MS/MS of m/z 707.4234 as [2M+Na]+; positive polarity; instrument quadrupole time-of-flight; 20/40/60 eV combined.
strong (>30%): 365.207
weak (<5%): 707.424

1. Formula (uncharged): C18H26N6O
2. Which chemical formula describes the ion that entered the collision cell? C36H52N12NaO2+
